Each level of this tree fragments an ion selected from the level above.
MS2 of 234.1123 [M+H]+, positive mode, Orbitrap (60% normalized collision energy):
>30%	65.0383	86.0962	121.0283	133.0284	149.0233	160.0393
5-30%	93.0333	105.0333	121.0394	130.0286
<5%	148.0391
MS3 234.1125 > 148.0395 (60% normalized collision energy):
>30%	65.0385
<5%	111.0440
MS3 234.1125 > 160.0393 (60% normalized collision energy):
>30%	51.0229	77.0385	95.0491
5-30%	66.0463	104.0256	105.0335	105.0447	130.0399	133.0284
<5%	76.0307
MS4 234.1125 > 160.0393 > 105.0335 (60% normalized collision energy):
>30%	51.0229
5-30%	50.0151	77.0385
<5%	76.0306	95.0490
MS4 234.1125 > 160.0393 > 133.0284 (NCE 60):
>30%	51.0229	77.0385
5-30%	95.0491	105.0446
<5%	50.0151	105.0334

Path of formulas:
C13H16NO3+ -(C5H10O)-> C8H6NO2+
C13H16NO3+ -(C4H10O)-> C9H6NO2+ -(C2HNO)-> C7H5O+
C13H16NO3+ -(C4H10O)-> C9H6NO2+ -(CHN)-> C8H5O2+
formula: C13H15NO3
smiles: O=C(O)c1ccccc1C(=O)N1CCCCC1
